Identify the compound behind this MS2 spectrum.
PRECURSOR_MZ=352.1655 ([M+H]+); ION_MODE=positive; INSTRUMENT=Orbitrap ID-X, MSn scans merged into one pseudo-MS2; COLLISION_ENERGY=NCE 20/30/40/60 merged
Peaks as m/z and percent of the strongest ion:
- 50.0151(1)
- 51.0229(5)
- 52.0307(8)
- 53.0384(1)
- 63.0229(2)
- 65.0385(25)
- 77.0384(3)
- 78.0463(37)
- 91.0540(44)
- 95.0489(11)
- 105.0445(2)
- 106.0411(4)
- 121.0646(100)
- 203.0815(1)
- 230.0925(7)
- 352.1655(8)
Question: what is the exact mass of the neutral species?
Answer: 351.1583
Question: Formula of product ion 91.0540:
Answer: C7H7+
Question: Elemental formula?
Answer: C20H21N3O3
Question: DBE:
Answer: 12
Question: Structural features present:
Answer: amide; methoxy; benzene ring; pyridine
Question: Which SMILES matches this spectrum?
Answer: COc1cccc(CN(C)C(=O)c2cc(C3CC3)nc3onc(C)c23)c1
